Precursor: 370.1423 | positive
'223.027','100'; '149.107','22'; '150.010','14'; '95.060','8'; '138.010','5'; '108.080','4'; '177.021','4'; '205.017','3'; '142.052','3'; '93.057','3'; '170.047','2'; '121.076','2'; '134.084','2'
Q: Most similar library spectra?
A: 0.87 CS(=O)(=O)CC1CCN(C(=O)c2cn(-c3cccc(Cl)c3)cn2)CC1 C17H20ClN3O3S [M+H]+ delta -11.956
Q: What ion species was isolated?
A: [M+H]+
Q: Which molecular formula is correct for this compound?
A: C19H20ClN5O
Q: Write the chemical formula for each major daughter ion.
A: 205.017 C10H6ClN2O+, 177.021 C9H6ClN2+, 149.107 C9H13N2+, 108.080 C7H10N+, 95.060 C5H7N2+
Q: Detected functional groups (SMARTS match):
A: amide; benzene ring; piperidine; imidazole; pyrazole; aryl chloride
Q: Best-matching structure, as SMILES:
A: Cn1cc(C2CCCCN2C(=O)c2cn(-c3cccc(Cl)c3)cn2)cn1
Q: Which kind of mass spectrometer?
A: Orbitrap ID-X
Q: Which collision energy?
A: NCE 60%
